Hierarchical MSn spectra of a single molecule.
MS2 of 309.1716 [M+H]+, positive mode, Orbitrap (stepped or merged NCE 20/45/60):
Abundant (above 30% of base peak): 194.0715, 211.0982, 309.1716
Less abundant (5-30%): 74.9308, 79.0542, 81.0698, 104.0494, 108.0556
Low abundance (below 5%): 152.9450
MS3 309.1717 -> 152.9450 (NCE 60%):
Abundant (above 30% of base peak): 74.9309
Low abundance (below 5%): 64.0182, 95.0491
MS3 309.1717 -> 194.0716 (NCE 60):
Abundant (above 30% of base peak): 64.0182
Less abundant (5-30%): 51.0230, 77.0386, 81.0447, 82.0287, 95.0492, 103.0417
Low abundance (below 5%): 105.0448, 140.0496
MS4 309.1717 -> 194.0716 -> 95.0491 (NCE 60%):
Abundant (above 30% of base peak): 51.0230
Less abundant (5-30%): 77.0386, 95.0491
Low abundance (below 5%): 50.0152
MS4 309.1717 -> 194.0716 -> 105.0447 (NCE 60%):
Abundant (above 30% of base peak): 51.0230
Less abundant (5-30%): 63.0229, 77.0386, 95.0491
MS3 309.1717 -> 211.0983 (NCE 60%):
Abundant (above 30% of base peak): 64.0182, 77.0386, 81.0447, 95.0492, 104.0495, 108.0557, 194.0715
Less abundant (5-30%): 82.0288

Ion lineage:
C18H21N4O+ -(C6H13NO)-> C12H8N3+
C18H21N4O+ -(C6H10O)-> C12H11N4+
Q: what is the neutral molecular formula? C18H20N4O. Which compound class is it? Organoheterocyclic compounds > Pyrrolopyrimidines > Pyrrolo2,3-dpyrimidines. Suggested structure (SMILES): c1ccc(-c2nc(NC3CCC(O)CC3)c3cc[nH]c3n2)cc1. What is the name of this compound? Derenofylline.
